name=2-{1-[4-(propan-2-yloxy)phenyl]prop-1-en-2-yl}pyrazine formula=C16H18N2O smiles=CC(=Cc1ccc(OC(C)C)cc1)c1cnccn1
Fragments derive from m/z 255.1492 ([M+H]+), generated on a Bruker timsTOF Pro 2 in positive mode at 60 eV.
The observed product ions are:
strong (>30%): 77.0395 91.0548 107.0494 115.0546 127.0546 128.0606 167.0725 169.0765 183.0922 195.0921 197.0716 211.0869
medium (5-30%): 155.0619
